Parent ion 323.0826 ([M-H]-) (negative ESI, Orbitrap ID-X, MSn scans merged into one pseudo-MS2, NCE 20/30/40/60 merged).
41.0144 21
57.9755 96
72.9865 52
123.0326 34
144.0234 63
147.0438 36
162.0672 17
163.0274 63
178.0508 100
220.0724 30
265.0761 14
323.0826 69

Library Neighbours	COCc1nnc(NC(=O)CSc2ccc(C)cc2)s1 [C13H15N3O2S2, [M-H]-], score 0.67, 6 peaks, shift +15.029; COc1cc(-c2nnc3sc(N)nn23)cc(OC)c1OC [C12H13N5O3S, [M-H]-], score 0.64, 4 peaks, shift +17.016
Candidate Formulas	C10H17FN4O5S (-1.5 ppm), C18H16ClF3 (+1.9 ppm), C13H16N4O4S (+2.0 ppm), C10H15ClF2N6O2 (-4.4 ppm), C9H20F3N2O3PS (+4.4 ppm); 36 CHNOPSFCl formulas within 5 ppm
Formula	C13H16N4O4S
Fragments	265.0761 C11H13N4O2S-; 178.0508 C9H8NO3-; 163.0274 C8H5NO3-; 144.0234 C4H6N3OS-; 123.0326 C6H5NO2-
Groups	amide; methoxy; pyridine
Smiles	COCc1nnc(NC(=O)Cn2cc(OC)c(=O)cc2C)s1
Name	2-(5-methoxy-2-methyl-4-oxopyridin-1(4H)-yl)-N-(5-(methoxymethyl)-1,3,4-thiadiazol-2-yl)acetamide
